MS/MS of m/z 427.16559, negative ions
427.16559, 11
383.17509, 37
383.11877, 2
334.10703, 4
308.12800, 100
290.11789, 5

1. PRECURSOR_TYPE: [M-H]-
2. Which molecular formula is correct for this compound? C26H24N2O4
3. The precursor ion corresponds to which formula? C26H23N2O4-
4. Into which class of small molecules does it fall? Organic oxygen compounds > Organooxygen compounds > Carbonyl compounds
5. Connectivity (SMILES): c1cc(-c2ccc(C(=O)C3CCCC3C(=O)O)cc2)ccc1NC(=O)Nc1ccccc1
6. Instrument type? Orbitrap ID-X
7. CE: 15% (normalized)
